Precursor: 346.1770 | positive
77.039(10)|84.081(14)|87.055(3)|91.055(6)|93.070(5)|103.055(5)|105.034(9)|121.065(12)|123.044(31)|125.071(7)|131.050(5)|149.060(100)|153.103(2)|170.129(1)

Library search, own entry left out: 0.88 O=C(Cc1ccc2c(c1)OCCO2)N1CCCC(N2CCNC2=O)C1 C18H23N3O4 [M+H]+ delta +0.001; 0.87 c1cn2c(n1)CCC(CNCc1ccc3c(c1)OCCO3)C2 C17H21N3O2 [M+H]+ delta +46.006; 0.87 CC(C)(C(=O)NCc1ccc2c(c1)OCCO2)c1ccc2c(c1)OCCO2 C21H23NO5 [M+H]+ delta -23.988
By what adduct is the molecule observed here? [M+H]+
Formula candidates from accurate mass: C11H20F5N7 (-0.9 ppm), C18H23N3O4 (+2.5 ppm), C10H27N5O6S (+4.4 ppm), C14H27F3NO3P (+4.8 ppm); 48 CHNOPSFCl formulas within 10 ppm
Identify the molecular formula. C18H23N3O4
Can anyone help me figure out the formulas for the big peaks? 149.060 C9H9O2+; 125.071 C6H9N2O+; 123.044 C7H7O2+; 121.065 C8H9O+; 105.034 C7H5O+; 91.055 C7H7+; 84.081 C5H10N+; 77.039 C6H5+
Compound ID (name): 1-{1-[2-(2,3-dihydro-1,4-benzodioxin-6-yl)acetyl]piperidin-4-yl}imidazolidin-2-one
Which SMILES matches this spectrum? O=C(Cc1ccc2c(c1)OCCO2)N1CCC(N2CCNC2=O)CC1
MS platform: Bruker timsTOF Pro 2
Collision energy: 60 eV
CCS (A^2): 181.4
